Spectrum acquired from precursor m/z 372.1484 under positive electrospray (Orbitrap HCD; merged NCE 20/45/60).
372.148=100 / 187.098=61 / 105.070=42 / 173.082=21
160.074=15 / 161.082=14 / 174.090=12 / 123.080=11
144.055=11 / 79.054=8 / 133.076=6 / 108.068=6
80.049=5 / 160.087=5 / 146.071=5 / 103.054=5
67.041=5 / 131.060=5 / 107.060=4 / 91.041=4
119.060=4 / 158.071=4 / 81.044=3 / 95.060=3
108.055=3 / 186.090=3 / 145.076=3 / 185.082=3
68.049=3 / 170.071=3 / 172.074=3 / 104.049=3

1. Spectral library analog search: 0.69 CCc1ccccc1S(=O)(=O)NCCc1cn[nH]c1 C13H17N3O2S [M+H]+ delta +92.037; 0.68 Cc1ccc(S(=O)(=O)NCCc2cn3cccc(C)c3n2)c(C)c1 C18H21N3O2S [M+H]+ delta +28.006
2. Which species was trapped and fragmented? [M+H]+
3. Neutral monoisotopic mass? 371.1416
4. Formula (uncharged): C18H21N5O2S
5. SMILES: Cc1ccc(C)c(S(=O)(=O)NCCNc2ccc(-n3cccc3)nn2)c1
